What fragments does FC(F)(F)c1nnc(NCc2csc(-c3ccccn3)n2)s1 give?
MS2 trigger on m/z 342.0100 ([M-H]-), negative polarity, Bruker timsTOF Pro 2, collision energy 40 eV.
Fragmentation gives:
(71.9787 0.08) (109.0023 0.98) (127.9781 0.04) (138.9710 1.00) (161.0176 0.23)[C8H5N2S-] (166.9771 0.65) (186.0129 0.31) (215.0401 0.45)
Collision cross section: 176.1
